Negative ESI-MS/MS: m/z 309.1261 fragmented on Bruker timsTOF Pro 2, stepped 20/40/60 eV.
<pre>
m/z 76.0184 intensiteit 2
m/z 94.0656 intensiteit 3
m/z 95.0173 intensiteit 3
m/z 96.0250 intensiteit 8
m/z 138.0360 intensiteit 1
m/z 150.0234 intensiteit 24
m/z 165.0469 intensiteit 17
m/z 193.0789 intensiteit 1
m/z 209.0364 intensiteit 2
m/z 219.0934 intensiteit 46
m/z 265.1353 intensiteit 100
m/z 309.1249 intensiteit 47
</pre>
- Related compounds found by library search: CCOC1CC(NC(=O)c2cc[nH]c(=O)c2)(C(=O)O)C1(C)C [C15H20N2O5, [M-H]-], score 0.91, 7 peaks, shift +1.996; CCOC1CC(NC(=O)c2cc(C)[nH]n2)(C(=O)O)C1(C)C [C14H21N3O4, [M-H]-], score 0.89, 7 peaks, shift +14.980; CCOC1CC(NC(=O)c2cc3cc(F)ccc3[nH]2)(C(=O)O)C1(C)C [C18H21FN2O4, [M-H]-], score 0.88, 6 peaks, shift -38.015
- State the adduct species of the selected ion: [M-H]-
- Formula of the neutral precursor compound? C15H19FN2O4
- Parent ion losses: CO2 (carbon dioxide) to 265.1353
- Proposed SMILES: CCOC1CC(NC(=O)c2ccc(F)cn2)(C(=O)O)C1(C)C
- What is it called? 3-ethoxy-1-(5-fluoropyridine-2-amido)-2,2-dimethylcyclobutane-1-carboxylic acid
